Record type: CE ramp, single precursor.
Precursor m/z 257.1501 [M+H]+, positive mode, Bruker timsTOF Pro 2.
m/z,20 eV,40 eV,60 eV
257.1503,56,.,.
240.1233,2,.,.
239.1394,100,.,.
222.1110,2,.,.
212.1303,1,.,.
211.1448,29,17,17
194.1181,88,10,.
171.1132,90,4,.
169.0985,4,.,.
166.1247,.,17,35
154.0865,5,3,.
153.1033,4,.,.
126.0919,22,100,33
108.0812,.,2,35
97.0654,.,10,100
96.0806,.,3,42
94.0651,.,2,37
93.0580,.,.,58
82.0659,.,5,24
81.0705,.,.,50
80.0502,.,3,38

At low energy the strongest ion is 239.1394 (C12H19N2O3+), but at high energy 97.0654 (C6H9O+) outgrows it.
1. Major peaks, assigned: 239.1394 C12H19N2O3+, 211.1448 C11H19N2O2+, 194.1181 C11H16NO2+, 171.1132 C8H15N2O2+, 166.1247 C10H16NO+, 126.0919 C7H12NO+, 108.0812 C7H10N+, 97.0654 C6H9O+
2. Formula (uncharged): C12H20N2O4
3. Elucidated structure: CC(C)(O)C(=O)N1CC2COCCC2(C(N)=O)C1
